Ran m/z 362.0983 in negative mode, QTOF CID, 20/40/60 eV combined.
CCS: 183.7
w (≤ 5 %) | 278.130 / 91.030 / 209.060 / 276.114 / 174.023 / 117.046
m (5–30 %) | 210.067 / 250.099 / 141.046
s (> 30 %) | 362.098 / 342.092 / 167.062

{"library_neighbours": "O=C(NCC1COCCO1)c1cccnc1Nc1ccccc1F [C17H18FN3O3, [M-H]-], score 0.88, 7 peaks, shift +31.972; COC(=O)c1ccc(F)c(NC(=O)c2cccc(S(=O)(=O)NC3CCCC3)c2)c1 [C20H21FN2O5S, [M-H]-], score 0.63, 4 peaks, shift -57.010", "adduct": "[M-H]-", "formula": "C17H18FN3O3S", "fragments": "342.092 C17H16N3O3S-, 210.067 C12H8N3O-, 167.062 C11H7N2-", "groups": "amide; sulfone; aniline nitrogen; benzene ring; pyridine; aryl fluoride", "smiles": "C1CS(=O)(=O)CC1CNC(=O)c1cccnc1Nc1ccccc1F"}
